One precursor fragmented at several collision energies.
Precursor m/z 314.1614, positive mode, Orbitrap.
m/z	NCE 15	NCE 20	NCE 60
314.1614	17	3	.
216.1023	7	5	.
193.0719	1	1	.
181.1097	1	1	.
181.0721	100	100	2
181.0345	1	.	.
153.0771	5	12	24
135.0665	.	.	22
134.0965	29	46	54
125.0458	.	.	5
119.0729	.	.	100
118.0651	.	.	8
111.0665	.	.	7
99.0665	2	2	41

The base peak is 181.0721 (C7H9N4O2+) when the collision energy is low and 119.0729 (C8H9N+) when it is high.
{"adduct": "[M+H]+", "fragments": "181.0721 C7H9N4O2+; 153.0771 C6H9N4O+; 135.0665 C6H7N4+; 134.0965 C9H12N+; 119.0729 C8H9N+; 99.0665 C3H7N4+", "formula": "C16H19N5O2", "smiles": "CCc1ccccc1N1CC(C(=O)Nc2n[nH]c(C)n2)CC1=O"}
